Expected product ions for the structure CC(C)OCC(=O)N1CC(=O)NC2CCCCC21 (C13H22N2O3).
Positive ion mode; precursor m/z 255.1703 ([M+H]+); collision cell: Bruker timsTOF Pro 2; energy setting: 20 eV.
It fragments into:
[98.0971 4] = C6H12N+
[155.1184 13] = C8H15N2O+
[167.1195 3] = C9H15N2O+
[185.1289 15] = C9H17N2O2+
[213.1239 100] = C10H17N2O3+
[255.1713 8] = C13H23N2O3+
